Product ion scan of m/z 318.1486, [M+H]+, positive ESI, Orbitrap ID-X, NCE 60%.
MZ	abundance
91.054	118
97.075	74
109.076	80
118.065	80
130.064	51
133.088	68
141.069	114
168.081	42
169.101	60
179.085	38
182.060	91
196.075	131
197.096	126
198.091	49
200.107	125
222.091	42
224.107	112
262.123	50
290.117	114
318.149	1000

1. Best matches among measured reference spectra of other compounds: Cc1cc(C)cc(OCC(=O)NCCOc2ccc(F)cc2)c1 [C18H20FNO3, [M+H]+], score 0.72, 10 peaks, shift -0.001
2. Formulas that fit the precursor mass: C21H19NO2 (-0.8 ppm), C8H18F3N7O3 (-3.1 ppm), C15H25Cl2N3 (-3.9 ppm); 21 CHNOPSFCl formulas within 5 ppm
3. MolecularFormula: C21H19NO2
4. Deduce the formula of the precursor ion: C21H20NO2+
5. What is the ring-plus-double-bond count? 13
6. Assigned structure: O=c1c(-c2ccccc2)c(O)c2c(n1-c1ccccc1)CCCC2
